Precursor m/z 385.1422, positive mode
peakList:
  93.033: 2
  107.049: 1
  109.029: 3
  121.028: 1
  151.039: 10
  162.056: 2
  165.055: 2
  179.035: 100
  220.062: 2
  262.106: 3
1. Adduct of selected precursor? [M+H]+
2. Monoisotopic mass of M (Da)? 384.1355
3. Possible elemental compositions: C16H19F3N6S (+1.4 ppm), C17H24N2O6S (-1.5 ppm), C17H21FN2O7 (+4.3 ppm), C9H20F4N6O6 (-8.1 ppm); 131 CHNOPSFCl formulas within 10 ppm
4. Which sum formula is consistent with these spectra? C17H24N2O6S
5. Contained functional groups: carboxylic acid; amide; sulfonamide; benzene ring; piperidine
6. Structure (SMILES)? CCS(=O)(=O)N(C)C1CCN(C(=O)c2cccc(OCC(=O)O)c2)CC1
7. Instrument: Bruker timsTOF Pro 2
8. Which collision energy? 40 eV
9. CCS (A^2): 181.8
